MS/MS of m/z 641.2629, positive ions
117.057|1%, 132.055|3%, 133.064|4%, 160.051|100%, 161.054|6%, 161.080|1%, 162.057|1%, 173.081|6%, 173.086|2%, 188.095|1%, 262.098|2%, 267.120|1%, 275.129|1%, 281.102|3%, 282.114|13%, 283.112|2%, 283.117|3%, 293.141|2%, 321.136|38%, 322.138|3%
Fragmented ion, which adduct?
[2M+H]+
Based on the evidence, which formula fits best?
C18H16N4O2
Which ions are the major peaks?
321.136 C18H17N4O2+; 160.051 C8H6N3O+; 133.064 C9H9O+; 132.055 C7H6N3+
Structure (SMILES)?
C#CCOc1ccc(N(C)C(=O)c2cnc3c(c2)ncn3C)cc1
MS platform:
Bruker timsTOF Pro 2
Energy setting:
60 eV
Collision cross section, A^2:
253.6
